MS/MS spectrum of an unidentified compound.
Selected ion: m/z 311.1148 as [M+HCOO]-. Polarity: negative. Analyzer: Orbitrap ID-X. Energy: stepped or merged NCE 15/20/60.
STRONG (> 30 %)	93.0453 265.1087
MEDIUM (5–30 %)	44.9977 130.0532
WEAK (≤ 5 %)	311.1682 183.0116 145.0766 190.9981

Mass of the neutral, [M+HCOO]- basis: 311.1148 - 44.9982 = 266.1166 Da
Only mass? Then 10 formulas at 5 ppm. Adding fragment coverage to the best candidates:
C15H14N4O -0.6 ppm, 98%
C7H16ClFN8 -1.7 ppm, 98%
C7H18N6O3S +1.8 ppm, 91%
C10H14F4N4 +4.3 ppm, 91%
C12H15FN4O2 -4.9 ppm, 74%
Parsimony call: C15H14N4O (-0.6 ppm, RDBE 11) beats C7H16ClFN8, which covers the fragments equally but needs more heteroatom kinds.
Interpreting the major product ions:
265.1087 C15H13N4O-, loss of formic acid from the adduct (CH2O2)
130.0532 C8H6N2-, loss of C8H9N2O3
93.0453 C5H5N2-, loss of C11H10N2O3
Substructures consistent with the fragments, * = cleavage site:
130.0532 *Nc1ccc2c(ccn2*)c1
93.0453 *Nc1cccnc1
Which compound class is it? N-alkylindoles
The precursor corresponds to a C15H14N4O species with structure Cn1ccc2cc(NC(=O)Nc3cccnc3)ccc21.
